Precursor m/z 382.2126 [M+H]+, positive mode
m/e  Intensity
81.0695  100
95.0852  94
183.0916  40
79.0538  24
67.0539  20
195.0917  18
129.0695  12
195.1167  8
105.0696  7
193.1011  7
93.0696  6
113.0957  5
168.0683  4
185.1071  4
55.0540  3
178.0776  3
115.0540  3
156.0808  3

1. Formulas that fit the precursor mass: C22H27N3O3 (+0.2 ppm), C12H25F2N9O3 (+1.3 ppm), C10H27F4N9S (+1.8 ppm), C14H31N5O5S (+1.9 ppm), C22H30ClF2N (+4.8 ppm); 25 CHNOPSFCl formulas within 5 ppm
2. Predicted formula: C22H27N3O3
3. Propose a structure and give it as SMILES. COC(=O)CC1CCC(c2ccc(-c3nc(C(N)=O)c(C)nc3C)cc2)CC1
4. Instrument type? Orbitrap ID-X
5. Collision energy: NCE 60%
